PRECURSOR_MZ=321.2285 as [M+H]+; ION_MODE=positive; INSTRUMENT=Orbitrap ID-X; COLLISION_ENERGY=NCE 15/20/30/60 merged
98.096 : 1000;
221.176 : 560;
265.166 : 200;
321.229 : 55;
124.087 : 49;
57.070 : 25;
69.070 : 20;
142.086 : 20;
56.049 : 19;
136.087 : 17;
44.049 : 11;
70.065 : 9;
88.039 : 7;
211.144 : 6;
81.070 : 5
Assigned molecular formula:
C17H28N4O2
Proposed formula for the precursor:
C17H29N4O2+
Which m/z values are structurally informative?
57.070 = butyl cation
Functional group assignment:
carbamate, piperidine, pyrimidine
Molecular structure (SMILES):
C(=O)(OC(C)(C)C)N1CCC(CN(C)c2ncc(C)cn2)CC1
